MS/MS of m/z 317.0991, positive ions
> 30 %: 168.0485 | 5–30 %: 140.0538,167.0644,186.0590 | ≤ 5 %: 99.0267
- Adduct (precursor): [M+H]+
- Possible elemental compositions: C13H20N2O3S2 (+0.9 ppm), C10H18F2N2O5S (+4.3 ppm), C9H22ClN4O2PS (+9.1 ppm), C11H19F2O6P (+9.8 ppm); 65 CHNOPSFCl formulas within 10 ppm
- Write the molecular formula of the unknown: C13H20N2O3S2
- Output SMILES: CC(C)Cc1nc(C(=O)NC2(C)CCS(=O)(=O)C2)cs1
- State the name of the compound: N-(3-methyl-1,1-dioxo-1lambda6-thiolan-3-yl)-2-(2-methylpropyl)-1,3-thiazole-4-carboxamide
- Instrument: Bruker timsTOF Pro 2
- CE: 40 eV
- Collision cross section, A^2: 172.7
